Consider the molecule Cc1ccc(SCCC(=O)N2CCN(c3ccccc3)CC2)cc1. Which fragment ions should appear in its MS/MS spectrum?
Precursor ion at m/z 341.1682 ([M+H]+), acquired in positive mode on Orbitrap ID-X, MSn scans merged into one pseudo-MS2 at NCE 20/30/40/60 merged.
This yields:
strong (>30%): 120.081 [C8H10N+] 123.026 [C7H7S+] 137.042 [C8H9S+] 163.123 [C10H15N2+] 341.168 [C20H25N2OS+]
medium (5-30%): 44.049 [C2H6N+] 44.979 [CHS+] 51.023 [C4H3+] 77.038 [C6H5+] 79.054 [C6H7+] 91.054 [C7H7+] 95.049 [C6H7O+] 118.065 [C8H8N+] 151.058 [C9H11S+] 179.053 [C10H11OS+] 217.134 [C13H17N2O+] 298.126 [C18H20NOS+]
weak (<5%): 103.054 [C8H7+] 106.065 [C7H8N+] 161.107 [C10H13N2+]
